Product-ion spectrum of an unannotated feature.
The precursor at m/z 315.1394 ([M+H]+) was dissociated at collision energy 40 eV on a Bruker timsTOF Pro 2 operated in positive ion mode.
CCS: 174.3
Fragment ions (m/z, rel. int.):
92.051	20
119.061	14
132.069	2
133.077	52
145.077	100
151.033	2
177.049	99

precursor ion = C15H19N6S+
formula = C15H18N6S
rdbe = 10
groups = thioether, pyridine, imidazole
smiles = Cc1cccn2cc(CSc3nnnn3C3CCCC3)nc12
